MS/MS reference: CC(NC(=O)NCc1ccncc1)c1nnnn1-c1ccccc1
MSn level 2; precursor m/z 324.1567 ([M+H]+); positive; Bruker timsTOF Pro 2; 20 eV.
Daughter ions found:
strong (>30%): 324.1572 [C16H18N7O+] 145.0766 135.0560 [C7H7N2O+]
medium (5-30%): 190.1087 [C9H12N5+] 178.0982 [C9H12N3O+] 147.0672 [C7H7N4+]
weak (<5%): 216.0886 [C10H10N5O+] 205.1100 188.0825 119.0605 [C7H7N2+] 109.0765 [C6H9N2+]
